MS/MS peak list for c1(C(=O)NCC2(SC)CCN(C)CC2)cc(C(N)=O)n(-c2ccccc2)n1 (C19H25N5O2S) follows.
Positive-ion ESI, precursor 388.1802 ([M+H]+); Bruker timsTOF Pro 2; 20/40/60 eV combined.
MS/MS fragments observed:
m/z	Intensity [%]
388.181	100
340.178	82
297.136	23
214.062	95
171.056	14
158.101	10
115.059	13
110.097	29
CCS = 199.2
